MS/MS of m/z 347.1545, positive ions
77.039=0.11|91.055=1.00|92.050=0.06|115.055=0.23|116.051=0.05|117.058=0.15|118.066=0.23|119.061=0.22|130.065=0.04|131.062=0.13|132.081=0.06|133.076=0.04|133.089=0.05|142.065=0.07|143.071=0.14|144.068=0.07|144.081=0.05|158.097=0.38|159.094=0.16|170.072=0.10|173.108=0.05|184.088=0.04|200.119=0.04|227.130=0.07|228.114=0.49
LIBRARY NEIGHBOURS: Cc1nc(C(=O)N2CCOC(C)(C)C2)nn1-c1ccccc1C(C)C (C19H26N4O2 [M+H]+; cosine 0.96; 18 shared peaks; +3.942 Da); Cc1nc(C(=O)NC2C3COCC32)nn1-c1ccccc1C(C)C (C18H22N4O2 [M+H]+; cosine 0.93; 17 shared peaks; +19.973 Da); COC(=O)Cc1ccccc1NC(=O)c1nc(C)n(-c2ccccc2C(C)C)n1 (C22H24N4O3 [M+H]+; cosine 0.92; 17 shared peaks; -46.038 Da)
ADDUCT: [M+H]+
CANDIDATE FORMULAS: C12H26O11 (-0.8 ppm), C17H22N4O2S (+2.5 ppm), C9H27ClN8S2 (-4.7 ppm), C14H26N4O2S2 (-7.2 ppm), C15H21F3N4S (+9.6 ppm); 69 CHNOPSFCl formulas within 10 ppm
FORMULA: C17H22N4O2S
SMILES: C1CS(=O)CCN1C(=O)c1nc(C)n(-c2ccccc2C(C)C)n1
INSTRUMENT: Bruker timsTOF Pro 2
COLLISION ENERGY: 60 eV
CCS: 180.7
